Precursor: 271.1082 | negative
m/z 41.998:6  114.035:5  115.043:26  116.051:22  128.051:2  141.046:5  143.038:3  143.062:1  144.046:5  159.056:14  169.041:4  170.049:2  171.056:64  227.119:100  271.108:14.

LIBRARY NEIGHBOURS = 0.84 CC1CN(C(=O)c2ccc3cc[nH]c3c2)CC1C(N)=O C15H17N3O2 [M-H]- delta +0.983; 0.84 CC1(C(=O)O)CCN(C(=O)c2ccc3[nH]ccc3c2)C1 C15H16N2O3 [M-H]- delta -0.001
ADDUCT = [M-H]-
NEUTRAL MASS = 272.1161
FORMULA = C15H16N2O3
DIAGNOSTIC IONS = 41.998 = cyanate
SMILES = C1(CC(=O)O)CCCN1C(=O)c1ccc2cc[nH]c2c1
INSTRUMENT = Orbitrap ID-X, MSn scans merged into one pseudo-MS2
COLLISION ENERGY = merged NCE 20/30/40/60
